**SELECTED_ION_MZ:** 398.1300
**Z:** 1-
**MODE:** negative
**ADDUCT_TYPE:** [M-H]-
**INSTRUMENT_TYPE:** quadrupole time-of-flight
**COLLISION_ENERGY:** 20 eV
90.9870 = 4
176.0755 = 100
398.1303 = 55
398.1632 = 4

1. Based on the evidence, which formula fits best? C18H26ClN3O3S
2. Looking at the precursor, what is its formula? C18H25ClN3O3S-
3. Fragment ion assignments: 176.0755 C7H14NO2S-, 90.9870 C2H3O2S-
4. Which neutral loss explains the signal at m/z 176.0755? C11H11ClN2O
5. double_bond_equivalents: 7
6. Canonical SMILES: CC1(C)CCN(C(=O)NC2CCN(c3ccc(Cl)cc3)C2)CCS1(=O)=O
